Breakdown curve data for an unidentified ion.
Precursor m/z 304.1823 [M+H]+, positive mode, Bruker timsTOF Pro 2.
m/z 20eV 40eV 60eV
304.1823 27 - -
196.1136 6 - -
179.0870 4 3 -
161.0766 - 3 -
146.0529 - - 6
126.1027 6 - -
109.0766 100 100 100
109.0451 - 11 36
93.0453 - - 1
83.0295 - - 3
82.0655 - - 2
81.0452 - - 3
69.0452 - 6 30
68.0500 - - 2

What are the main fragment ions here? 109.0451 C7H6F+; 69.0452 C3H5N2+. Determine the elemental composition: C17H22FN3O. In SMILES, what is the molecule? CC(CC(=O)NC(C)(C)c1ncc[nH]1)Cc1cccc(F)c1.
